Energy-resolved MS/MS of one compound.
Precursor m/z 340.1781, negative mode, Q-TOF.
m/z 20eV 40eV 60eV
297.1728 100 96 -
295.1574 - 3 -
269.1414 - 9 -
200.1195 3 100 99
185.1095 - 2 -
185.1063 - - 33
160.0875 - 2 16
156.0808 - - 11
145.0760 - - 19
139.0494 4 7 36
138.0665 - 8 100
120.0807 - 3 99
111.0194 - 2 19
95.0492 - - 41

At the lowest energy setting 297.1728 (C17H21N4O-) is the base peak; at the highest, 138.0665 (C6H8N3O-) is.
{"adduct": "[M-H]-", "fragments": "297.1728 C17H21N4O-, 200.1195 C12H14N3-, 160.0875 C9H10N3-, 156.0808 C11H10N-, 138.0665 C6H8N3O-, 111.0194 C4H3N2O2-", "formula": "C18H23N5O2", "smiles": "N(C(=O)C1CCCN1C(N)=O)c1cc(C)n(-c2cc(C)cc(C)c2)n1"}
